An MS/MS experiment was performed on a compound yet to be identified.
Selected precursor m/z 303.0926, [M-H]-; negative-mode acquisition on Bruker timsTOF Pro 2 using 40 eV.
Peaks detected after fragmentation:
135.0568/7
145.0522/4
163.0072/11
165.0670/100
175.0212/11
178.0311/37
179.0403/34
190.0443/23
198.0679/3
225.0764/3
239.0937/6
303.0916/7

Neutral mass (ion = [M-H]-): 303.0926 + 1.0073 = 304.0999 Da.
Accurate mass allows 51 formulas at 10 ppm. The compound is C14H16N4O2S (+1.6 ppm, 9 rings plus double bonds).
Consistent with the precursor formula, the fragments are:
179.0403 C7H7N4S-, loss of C7H8O2
163.0072 C6H3N4S-, loss of C8H12O2
Annotation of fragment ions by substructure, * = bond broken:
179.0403 *Nc1nc(-c2cnn(C)c2)cs1
163.0072 *Nc1nc(-c2cnn(*)c2)cs1
Matched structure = N-[4-(1-methyl-1H-pyrazol-4-yl)-1,3-thiazol-2-yl]-5-oxaspiro[2.4]heptane-1-carboxamide, C14H16N4O2S, Cn1cc(-c2csc(NC(=O)C3CC34CCOC4)n2)cn1
